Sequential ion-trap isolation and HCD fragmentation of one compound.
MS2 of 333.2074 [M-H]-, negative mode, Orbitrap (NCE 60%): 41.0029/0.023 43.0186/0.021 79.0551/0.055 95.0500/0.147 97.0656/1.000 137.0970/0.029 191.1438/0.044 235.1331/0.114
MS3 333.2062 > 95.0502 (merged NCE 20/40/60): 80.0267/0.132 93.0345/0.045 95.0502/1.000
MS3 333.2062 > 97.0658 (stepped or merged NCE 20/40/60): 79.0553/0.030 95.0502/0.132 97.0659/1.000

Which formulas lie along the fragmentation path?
C20H29O4- -(C14H22O3)-> C6H7O-
C20H29O4- -(C14H20O3)-> C6H9O-
{"formula": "C20H30O4", "class": "Alcohols and polyols", "smiles": "C1CCC2(C)C(=O)C3(CCC2C1(C)C(=O)O)CC(C)(C=C)CC3O", "name": "challenge-153"}
